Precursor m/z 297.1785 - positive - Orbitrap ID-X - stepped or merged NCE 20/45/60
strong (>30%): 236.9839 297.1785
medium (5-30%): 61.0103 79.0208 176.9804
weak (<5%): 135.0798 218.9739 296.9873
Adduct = [M+Na]+
Neutral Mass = 274.1893
Precursor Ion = C13H26N2NaO4+
Formula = C13H26N2O4
Rdbe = 2
Class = Organic nitrogen compounds > Organonitrogen compounds > Amines
Groups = amide, alcohol, long alkyl chain
Smiles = O=C(CCCCCCCC(=O)NCCO)NCCO
Name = Adelmidrol
